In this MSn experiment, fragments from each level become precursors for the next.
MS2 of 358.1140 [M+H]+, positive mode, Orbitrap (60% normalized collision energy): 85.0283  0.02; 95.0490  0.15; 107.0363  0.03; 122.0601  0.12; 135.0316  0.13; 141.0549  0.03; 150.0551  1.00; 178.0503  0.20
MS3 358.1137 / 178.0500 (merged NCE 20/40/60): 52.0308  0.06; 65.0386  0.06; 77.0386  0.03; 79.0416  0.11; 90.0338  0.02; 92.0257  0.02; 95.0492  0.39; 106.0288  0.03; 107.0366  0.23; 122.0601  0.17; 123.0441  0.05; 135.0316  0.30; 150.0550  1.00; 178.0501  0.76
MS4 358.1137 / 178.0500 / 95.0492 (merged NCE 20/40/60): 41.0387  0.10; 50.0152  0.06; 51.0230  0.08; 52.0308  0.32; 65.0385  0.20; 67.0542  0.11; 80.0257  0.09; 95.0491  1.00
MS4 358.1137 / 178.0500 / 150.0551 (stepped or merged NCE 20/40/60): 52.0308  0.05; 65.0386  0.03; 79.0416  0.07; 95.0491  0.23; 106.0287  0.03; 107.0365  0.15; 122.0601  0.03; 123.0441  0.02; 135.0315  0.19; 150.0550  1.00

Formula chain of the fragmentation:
C15H20NO9+, minus C6H12O6 gives C9H8NO3+, minus C3HNO2 gives C6H7O+
C15H20NO9+, minus C6H12O6 gives C9H8NO3+, minus CO gives C8H8NO2+
Q: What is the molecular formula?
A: C15H19NO9
Q: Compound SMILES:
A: COc1ccc2c(c1)OC(OC1OC(CO)C(O)C(O)C1O)C(=O)N2
Q: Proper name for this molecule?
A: (2S,3R,4S,5S,6R)-2-[[(2R)-3-hydroxy-7-methoxy-2H-1,4-benzoxazin-2-yl]oxy]-6-(hydroxymethyl)oxane-3,4,5-triol
